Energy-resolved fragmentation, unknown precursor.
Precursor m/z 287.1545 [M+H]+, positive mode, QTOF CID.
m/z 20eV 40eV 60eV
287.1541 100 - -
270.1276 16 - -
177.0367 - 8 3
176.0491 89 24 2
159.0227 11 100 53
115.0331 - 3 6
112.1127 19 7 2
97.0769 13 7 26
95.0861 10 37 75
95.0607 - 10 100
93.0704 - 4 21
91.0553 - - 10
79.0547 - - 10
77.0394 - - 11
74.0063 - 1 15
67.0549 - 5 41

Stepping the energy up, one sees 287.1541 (C12H23N4O2S+) lose its lead to 95.0607 (C5H7N2+).
FRAGMENTS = 270.1276 C12H20N3O2S+, 176.0491 C5H10N3O2S+, 159.0227 C5H7N2O2S+, 112.1127 C7H14N+, 97.0769 C5H9N2+, 95.0861 C7H11+, 95.0607 C5H7N2+, 93.0704 C7H9+
FORMULA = C12H22N4O2S
SMILES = Cc1nc(S(=O)(=O)NC2CCCCC2CN)cn1C
